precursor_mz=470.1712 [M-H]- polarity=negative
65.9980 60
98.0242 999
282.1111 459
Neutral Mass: 471.1770
Candidate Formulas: C23H21F4N7 (-2.1 ppm), C26H28F2NO3P (+2.1 ppm), C25H24F3N3O3 (+3.2 ppm), C20H25N9O3S (-3.5 ppm); 125 CHNOPSFCl formulas within 5 ppm
Formula: C25H24F3N3O3
Precursor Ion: C25H23F3N3O3-
Fragments: 282.1111 C15H15F3NO-; 98.0242 C4H4NO2-; 65.9980 C3NO-
Class: Quinolines and derivatives / Phenylquinolines
Smiles: COC(=O)C1=C(N)N(c2cccc(C(F)(F)F)c2)C2=C(C(=O)CC(C)(C)C2)C1c1cccnc1
Instrument: Orbitrap ID-X
Collision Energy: 15% (normalized)
